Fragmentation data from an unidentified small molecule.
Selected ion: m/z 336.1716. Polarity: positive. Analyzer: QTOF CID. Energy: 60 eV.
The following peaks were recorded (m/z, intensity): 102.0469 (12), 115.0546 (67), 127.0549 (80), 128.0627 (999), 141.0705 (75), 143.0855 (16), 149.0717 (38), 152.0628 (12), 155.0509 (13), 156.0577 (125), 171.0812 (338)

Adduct [M+H]+ -> M = 336.1716 - 1.0073 = 335.1643 Da
Exam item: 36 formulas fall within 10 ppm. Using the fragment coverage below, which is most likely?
C17H22FN3O3 -0.6 ppm, 99%
C20H21N3O2 +2.8 ppm, 98%
C17H25N3O2S -7.2 ppm, 98%
Candidate C20H21N3O2 preferred (+2.8 ppm, RDBE 12); candidates such as C17H22FN3O3 achieve the same coverage only with more heteroatom kinds.
Can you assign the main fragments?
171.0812 C12H11O+, loss of C8H11N3O
149.0717 C8H9N2O+, loss of C12H13NO
141.0705 C11H9+, loss of C9H13N3O2
128.0627 C10H8+, loss of C10H14N3O2
127.0549 C10H7+, loss of C10H15N3O2
115.0546 C9H7+, loss of C11H15N3O2
Substructure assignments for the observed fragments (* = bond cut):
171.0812 *Cc1cc(OC)c2ccccc2c1
149.0717 *C(=O)c1cc2n(n1)CCCC2
141.0705 *Cc1cc(*)c2ccccc2c1
128.0627 *c1cc(*)c2ccccc2c1
Answer: C20H21N3O2, c1cccc2c(OC)cc(CNC(=O)c3cc4n(n3)CCCC4)cc12
